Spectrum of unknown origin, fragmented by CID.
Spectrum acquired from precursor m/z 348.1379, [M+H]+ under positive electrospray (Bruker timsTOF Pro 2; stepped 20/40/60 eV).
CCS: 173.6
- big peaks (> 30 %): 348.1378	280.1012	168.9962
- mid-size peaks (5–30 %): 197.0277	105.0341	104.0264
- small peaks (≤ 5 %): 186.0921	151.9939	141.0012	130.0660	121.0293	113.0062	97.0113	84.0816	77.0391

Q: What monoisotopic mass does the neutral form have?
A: 347.1304
Q: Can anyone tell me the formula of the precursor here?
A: C17H22N3O3S+
Q: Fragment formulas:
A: 280.1012 C14H18NO3S+; 197.0277 C9H9O3S+; 168.9962 C7H5O3S+; 105.0341 C7H5O+; 84.0816 C5H10N+
Q: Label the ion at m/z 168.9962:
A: C7H5O3S+
Q: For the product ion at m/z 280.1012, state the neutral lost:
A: C3H4N2
Q: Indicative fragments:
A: 105.0341 = benzoyl
Q: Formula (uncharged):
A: C17H21N3O3S
Q: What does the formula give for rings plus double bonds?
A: 9
Q: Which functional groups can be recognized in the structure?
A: amide, benzene ring, pyrrolidine, pyrazole
Q: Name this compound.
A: 1-({1-[2-(ethanesulfonyl)benzoyl]pyrrolidin-2-yl}methyl)-1H-pyrazole
Q: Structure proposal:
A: CCS(=O)(=O)c1ccccc1C(=O)N1CCCC1Cn1cccn1
